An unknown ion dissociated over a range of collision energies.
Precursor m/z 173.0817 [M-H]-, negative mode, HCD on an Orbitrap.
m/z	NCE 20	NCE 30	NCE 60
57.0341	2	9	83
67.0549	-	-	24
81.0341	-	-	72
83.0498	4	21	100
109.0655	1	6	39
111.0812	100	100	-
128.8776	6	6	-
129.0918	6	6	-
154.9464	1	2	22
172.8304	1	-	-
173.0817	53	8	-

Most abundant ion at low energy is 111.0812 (C7H11O-); at high energy it is 83.0498 (C5H7O-).
1. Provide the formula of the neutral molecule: C8H14O4
2. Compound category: Lipids and lipid-like molecules > Fatty Acyls > Fatty acids and conjugates
3. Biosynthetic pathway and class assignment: Fatty acids; Fatty Acids and Conjugates; Dicarboxylic acids
4. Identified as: Octanedioic acid
5. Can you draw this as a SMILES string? C(CCCCC(=O)O)CC(=O)O
6. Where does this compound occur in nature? Stellaria dichotoma, Rhodiola sacra, Trichosanthes tricuspidata and others
